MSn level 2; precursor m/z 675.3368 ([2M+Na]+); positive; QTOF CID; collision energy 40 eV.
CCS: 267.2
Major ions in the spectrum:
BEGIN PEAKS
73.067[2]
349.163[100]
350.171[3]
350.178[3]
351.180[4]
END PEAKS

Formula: C18H22N4O2
Give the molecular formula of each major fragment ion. 349.163 C18H22N4NaO2+
What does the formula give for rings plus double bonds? 10
SMILES: O=C(c1cccc(-c2ncn[nH]2)c1)N1CCOC2(CCCCC2)C1
Putative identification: 4-[3-(1H-1,2,4-triazol-5-yl)benzoyl]-1-oxa-4-azaspiro[5.5]undecane
